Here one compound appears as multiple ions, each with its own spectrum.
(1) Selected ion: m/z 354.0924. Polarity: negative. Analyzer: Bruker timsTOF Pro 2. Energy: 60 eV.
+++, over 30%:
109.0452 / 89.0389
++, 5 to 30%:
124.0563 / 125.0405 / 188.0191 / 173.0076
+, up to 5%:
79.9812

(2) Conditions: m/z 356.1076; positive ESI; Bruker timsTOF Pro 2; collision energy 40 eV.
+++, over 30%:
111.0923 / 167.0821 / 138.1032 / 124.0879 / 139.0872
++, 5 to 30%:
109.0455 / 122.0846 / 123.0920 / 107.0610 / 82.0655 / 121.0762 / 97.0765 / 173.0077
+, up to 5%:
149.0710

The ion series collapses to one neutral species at 355.0997 from 354.0924 as [M-H]-; 355.1003 from 356.1076 as [M+H]+.
1. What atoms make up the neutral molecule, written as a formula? C15H18FN3O4S
2. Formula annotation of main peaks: from the [M-H]- precursor, 188.0191 C7H7FNO2S-, 173.0076 C7H6FO2S-, 109.0452 C7H6F-, 89.0389 C7H5-
3. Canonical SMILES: c1c(C)cc(S(=O)(=O)NC(C(=O)O)c2c(C)nn(C)c2C)cc1F
